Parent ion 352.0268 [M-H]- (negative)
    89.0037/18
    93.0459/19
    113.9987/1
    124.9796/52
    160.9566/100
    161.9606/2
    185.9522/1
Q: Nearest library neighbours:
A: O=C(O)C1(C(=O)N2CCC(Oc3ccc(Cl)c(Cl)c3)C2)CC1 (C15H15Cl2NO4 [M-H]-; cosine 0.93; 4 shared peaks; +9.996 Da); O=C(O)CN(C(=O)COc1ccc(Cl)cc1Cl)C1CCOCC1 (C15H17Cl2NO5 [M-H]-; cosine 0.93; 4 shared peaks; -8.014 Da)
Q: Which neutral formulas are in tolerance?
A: C15H13Cl2N3O3 (+1.9 ppm), C9H13ClF4N3O3P (+6.1 ppm), C13H11N3O7S (+6.5 ppm), C11H13FNO9P (+8.2 ppm); 127 CHNOPSFCl formulas within 10 ppm
Q: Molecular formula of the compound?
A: C15H13Cl2N3O3
Q: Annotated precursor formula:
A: C15H12Cl2N3O3-
Q: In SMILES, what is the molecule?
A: O=C(CCNC(=O)c1c(O)cc(Cl)cc1Cl)Nc1ccncc1
Q: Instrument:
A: Bruker timsTOF Pro 2
Q: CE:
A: 60 eV
Q: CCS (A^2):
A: 174.8
